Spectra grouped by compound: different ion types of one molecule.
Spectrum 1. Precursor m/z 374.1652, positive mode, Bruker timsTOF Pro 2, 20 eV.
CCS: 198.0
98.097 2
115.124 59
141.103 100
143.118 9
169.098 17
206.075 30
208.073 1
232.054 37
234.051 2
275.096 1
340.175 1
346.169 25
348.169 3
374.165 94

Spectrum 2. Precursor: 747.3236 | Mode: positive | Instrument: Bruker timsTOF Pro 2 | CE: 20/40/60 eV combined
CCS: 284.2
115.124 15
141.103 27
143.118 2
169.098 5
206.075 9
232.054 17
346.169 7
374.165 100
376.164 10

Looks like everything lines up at 373.1579 from 374.1652 as [M+H]+; 373.1582 from 747.3236 as [2M+H]+ neutral.
What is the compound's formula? C18H23N5O2S. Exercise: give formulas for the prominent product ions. from the [2M+H]+ precursor, 374.165 C18H24N5O2S+, 232.054 C11H10N3OS+, 206.075 C10H12N3S+, 141.103 C7H13N2O+, 115.124 C6H15N2+. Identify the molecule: N-[5-(3,5-dimethylphenyl)-1,3,4-thiadiazol-2-yl]-3-oxo-2-(propan-2-yl)piperazine-1-carboxamide. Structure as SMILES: s1c(NC(=O)N2CCNC(=O)C2C(C)C)nnc1-c1cc(C)cc(C)c1.
